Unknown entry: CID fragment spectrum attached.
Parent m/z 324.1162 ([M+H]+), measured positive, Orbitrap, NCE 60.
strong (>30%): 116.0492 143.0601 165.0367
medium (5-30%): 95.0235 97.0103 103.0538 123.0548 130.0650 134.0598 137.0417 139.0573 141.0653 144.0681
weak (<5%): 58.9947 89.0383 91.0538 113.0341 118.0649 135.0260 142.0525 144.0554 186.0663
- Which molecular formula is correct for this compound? C18H17N3OS
- Best-matching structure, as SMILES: O=C(NN=Cc1c[nH]c2ccccc12)c1csc2c1CCCC2
- Which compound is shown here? N'-(1H-indol-3-ylmethylene)-4,5,6,7-tetrahydro-1-benzothiophene-3-carbohydrazide
